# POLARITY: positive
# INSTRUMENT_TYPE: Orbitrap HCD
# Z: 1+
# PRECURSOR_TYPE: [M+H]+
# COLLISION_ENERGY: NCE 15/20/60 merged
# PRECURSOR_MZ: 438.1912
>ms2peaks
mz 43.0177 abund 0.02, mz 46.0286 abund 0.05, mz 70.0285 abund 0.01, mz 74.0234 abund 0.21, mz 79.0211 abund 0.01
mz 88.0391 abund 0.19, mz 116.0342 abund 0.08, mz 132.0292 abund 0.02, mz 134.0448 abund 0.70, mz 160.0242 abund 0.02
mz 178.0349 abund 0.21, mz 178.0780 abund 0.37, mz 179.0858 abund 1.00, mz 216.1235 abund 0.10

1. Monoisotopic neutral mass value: 437.1838
2. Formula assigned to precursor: C25H28NO6+
3. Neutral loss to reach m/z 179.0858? C11H17NO6
4. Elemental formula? C25H27NO6
5. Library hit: Fmoc-Asp(OcHex)-OH
6. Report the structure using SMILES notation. C(=O)(O)C(CC(=O)OC1CCCCC1)NC(=O)OCC1c2ccccc2-c2ccccc21
